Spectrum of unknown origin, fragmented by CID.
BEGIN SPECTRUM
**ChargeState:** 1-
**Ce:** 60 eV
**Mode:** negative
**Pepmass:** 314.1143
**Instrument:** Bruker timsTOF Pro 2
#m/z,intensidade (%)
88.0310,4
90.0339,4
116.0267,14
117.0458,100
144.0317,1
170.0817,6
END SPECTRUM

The [M-H]- assignment implies a neutral mass of 314.1143 + 1.0073 = 315.1216 Da.
Taking C16H17N3O4 from the 44 candidates at 10 ppm (-1.0 ppm error, RDBE 10).
So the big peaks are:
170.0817 C8H12NO3-, loss of C8H4N2O
117.0458 C7H5N2-, loss of C9H11NO4
90.0339 C6H4N-, loss of C10H12N2O4
88.0310 C7H4-, loss of C9H12N3O4
Proposed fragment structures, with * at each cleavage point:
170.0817 *N1CC2COCCC2(C(=O)O)C1
117.0458 *c1n[nH]c2ccccc12
The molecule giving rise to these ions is C1C2COCCC2(C(=O)O)CN1C(=O)c1n[nH]c2ccccc12 (C16H17N3O4).
